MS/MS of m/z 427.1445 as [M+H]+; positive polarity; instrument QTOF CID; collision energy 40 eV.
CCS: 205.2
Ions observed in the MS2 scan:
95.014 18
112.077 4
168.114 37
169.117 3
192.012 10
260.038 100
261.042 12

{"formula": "C21H22N4O4S", "smiles": "Cc1noc(C2CCN(C(=O)c3c(NC(=O)c4ccco4)sc4c3CCC4)CC2)n1"}
